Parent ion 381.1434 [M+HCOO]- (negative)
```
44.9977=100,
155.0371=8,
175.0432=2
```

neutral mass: 336.1449
candidate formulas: C18H19F3N2O (+0.7 ppm), C8H17F5N8O (+1.9 ppm), C21H18F2N2 (+4.1 ppm), C14H26FN2O2PS (+4.6 ppm); 26 CHNOPSFCl formulas within 5 ppm
formula: C18H19F3N2O
groups: amide, primary amine, benzene ring, trifluoromethyl
smiles: NC(CNC(=O)CC(c1ccccc1)C(F)(F)F)c1ccccc1
instrument: Orbitrap ID-X
collision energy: NCE 60%
